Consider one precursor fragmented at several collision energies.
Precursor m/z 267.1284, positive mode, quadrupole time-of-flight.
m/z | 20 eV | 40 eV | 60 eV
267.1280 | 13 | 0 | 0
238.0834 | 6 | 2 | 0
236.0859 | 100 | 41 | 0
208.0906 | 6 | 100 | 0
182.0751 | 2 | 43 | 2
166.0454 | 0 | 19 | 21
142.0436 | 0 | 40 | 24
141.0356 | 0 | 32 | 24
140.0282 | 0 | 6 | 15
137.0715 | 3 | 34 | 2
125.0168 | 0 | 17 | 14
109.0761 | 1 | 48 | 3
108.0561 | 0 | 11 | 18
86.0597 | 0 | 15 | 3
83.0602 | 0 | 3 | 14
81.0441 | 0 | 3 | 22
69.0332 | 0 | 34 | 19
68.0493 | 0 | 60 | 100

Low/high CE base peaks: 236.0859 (C11H14N3OS+) / 68.0493 (C4H6N+).
Ionized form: [M+H]+
Assigned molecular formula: C12H18N4OS
Structure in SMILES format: CNC(=O)C(C)Sc1nnc(C2CC2)n1C1CC1
